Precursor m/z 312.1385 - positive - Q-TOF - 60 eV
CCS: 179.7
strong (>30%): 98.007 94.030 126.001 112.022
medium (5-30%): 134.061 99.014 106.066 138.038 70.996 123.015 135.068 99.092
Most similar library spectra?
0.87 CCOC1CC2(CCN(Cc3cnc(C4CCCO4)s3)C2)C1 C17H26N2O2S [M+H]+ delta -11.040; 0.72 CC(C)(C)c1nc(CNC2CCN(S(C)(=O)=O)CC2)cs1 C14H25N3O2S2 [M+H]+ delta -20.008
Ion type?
[M+H]+
What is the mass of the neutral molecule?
311.1304
Candidate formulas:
C9H16F3N7O2 (-1.7 ppm), C14H21N3O3S (+2.8 ppm), C12H18FN7S (-5.2 ppm), C16H22ClNO3 (+7.7 ppm), C9H19F2N7OS (-8.9 ppm); 33 CHNOPSFCl formulas within 10 ppm
Formula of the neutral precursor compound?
C14H21N3O3S
Q: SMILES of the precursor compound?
O=C(CO)N1CCN(Cc2cnc(C3CCCO3)s2)CC1
Proper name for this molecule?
2-hydroxy-1-(4-{[2-(oxolan-2-yl)-1,3-thiazol-5-yl]methyl}piperazin-1-yl)ethan-1-one
